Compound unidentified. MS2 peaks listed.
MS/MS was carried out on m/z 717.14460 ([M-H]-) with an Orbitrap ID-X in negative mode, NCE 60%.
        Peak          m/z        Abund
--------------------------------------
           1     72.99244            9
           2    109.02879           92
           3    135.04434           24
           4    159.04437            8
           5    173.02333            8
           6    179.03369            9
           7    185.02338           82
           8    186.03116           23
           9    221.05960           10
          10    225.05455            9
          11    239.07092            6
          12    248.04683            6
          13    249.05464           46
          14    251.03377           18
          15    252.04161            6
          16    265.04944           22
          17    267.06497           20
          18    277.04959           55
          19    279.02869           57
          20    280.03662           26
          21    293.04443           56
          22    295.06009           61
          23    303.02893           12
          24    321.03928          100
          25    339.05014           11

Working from [M-H]-: M = 717.14460 + 1.0073 = 718.1519 Da.
Q: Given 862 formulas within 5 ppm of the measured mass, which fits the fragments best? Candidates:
C25H23F5N10O10 0.0 ppm, 100%
C33H22N10O10 -0.2 ppm, 100%
C36H30O16 -2.1 ppm, 100%
Equal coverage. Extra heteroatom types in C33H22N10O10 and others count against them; C36H30O16 stands (-2.1 ppm, RDBE 22).
Working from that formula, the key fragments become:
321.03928 C18H9O6-, loss of C18H20O10
295.06009 C17H11O5-, loss of C19H18O11
293.04443 C17H9O5-, loss of C19H20O11
185.02338 C11H5O3-, loss of C25H24O13
109.02879 C6H5O2-, loss of C30H24O14
What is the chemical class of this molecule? Phenylpropanoids and polyketides / Stilbenes
Occurrence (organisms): Salvia miltiorrhiza
The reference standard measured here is Salvianolic acid E, C36H30O16, O=C(C=Cc1ccc(O)c(O)c1C(=Cc1ccc(O)c(O)c1)C(=O)OC(Cc1ccc(O)c(O)c1)C(=O)O)OC(Cc1ccc(O)c(O)c1)C(=O)O.
